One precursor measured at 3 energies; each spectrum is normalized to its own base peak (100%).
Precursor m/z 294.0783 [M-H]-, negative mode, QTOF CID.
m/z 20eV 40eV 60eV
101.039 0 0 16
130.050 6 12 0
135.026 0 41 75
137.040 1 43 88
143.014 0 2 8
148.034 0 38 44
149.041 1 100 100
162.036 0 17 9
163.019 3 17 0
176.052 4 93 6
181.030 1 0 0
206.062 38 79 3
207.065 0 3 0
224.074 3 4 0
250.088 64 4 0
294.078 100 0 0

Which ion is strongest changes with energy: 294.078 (C14H13FNO5-) at the low end, 149.041 (C9H6FO-) at the high end.
fragments	250.088 C13H13FNO3-; 206.062 C11H9FNO2-; 176.052 C10H7FNO-; 162.036 C9H5FNO-; 149.041 C9H6FO-; 148.034 C9H5FO-; 137.040 C8H6FO-; 135.026 C8H4FO-
formula	C14H14FNO5
smiles	O=C(O)C1CN(C(=O)C2Cc3cc(F)ccc3O2)CCO1
name	4-(5-fluoro-2,3-dihydro-1-benzofuran-2-carbonyl)morpholine-2-carboxylic acid
